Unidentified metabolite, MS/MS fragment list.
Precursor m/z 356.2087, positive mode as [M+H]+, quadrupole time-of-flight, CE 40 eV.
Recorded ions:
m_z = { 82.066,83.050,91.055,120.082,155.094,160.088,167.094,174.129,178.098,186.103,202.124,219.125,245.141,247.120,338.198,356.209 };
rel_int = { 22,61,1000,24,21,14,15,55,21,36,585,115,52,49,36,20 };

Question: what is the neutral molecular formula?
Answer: C19H25N5O2
Question: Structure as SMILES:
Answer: CNC(=O)Cn1cc(NC(=O)C2CN(Cc3ccccc3)CC2C)cn1
Question: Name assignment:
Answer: (3S,4S)-1-benzyl-4-methyl-N-{1-[(methylcarbamoyl)methyl]-1H-pyrazol-4-yl}pyrrolidine-3-carboxamide
